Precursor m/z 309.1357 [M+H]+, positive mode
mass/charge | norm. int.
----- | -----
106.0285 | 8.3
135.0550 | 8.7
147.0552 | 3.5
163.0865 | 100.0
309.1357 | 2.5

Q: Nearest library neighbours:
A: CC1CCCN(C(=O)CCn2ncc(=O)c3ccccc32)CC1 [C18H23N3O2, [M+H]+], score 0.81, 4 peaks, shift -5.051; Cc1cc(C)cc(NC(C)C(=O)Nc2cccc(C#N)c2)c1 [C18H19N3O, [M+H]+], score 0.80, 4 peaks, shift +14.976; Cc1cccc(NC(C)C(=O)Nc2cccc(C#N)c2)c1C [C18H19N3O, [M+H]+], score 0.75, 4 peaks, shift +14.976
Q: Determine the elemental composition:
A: C17H16N4O2
Q: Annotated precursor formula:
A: C17H17N4O2+
Q: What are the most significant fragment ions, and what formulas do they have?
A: 163.0865 C9H11N2O+; 135.0550 C7H7N2O+; 106.0285 C6H4NO+
Q: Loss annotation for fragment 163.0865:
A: C8H6N2O
Q: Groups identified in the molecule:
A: amide, benzene ring, pyridine, pyrimidine
Q: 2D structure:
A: O=C(NCCCn1cnc2ccccc2c1=O)c1ccncc1
Q: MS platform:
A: Orbitrap ID-X
Q: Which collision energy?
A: NCE 30%
